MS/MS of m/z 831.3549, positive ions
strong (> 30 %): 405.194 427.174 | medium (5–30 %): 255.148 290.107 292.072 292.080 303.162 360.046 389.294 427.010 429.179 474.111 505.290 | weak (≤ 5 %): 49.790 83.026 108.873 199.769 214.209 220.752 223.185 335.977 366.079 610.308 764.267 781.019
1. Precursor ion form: [2M+Na]+
2. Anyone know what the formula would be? C23H24N4O3
3. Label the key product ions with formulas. 427.174 C23H24N4NaO3+, 292.072 C16H10N3O3+
4. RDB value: 14
5. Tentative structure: CC1CC(C)CN(C(=O)c2ccccc2NC(=O)c2n[nH]c3ccccc3c2=O)C1
6. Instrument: Bruker timsTOF Pro 2
7. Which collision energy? stepped 20/40/60 eV
8. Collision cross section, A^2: 273.3
